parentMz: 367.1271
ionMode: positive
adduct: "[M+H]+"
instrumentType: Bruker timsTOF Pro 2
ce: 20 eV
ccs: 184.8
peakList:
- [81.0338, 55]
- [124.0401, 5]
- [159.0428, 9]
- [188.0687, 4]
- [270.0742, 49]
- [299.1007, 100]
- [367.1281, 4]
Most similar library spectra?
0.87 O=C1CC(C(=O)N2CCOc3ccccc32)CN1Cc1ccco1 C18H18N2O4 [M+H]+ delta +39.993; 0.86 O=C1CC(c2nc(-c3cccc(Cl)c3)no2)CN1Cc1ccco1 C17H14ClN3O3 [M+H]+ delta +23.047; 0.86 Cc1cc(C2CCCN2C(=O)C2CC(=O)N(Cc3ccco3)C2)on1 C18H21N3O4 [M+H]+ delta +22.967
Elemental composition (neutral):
C18H17F3N2O3
Assign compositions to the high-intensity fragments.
299.1007 C14H14F3N2O2+; 270.0742 C13H11F3NO2+; 81.0338 C5H5O+
Calc. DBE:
10
Give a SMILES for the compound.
c1(C(NC(=O)C2CC(=O)N(Cc3ccco3)C2)C(F)(F)F)ccccc1
